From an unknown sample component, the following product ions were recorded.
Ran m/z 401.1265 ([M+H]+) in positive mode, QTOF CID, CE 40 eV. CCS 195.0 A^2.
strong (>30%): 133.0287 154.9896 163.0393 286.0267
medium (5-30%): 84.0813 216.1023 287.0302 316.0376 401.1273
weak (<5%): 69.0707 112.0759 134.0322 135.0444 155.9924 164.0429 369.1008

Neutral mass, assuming [M+H]+: 401.1265 - 1.0073 = 400.1192 Da.
183 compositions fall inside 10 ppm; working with C21H21ClN2O4 (+0.6 ppm; RDBE 12).
Explained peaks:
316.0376 C16H11ClNO4+, loss of piperidine (C5H11N)
286.0267 C15H9ClNO3+, loss of C6H13NO
216.1023 C13H14NO2+, loss of C8H8ClNO2
163.0393 C9H7O3+, loss of C12H15ClN2O
135.0444 C8H7O2+, loss of C13H15ClN2O2
133.0287 C8H5O2+, loss of C13H17ClN2O2
112.0759 C6H10NO+, loss of C15H12ClNO3
84.0813 C5H10N+, loss of C16H12ClNO4; tetrahydropyridinium (piperidine type)
Fragmentation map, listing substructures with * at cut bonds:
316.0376 *C(=O)c1ccc(NC(=O)c2cccc(C(=O)OC)c2)cc1Cl
286.0267 *c1ccc(NC(=O)c2cccc(C(=O)OC)c2)cc1Cl
163.0393 *C(=O)c1cccc(C(=O)OC)c1
135.0444 *c1cccc(C(=O)OC)c1
ID: COC(=O)c1cccc(C(=O)Nc2ccc(C(=O)N3CCCCC3)c(Cl)c2)c1  FORMULA: C21H21ClN2O4
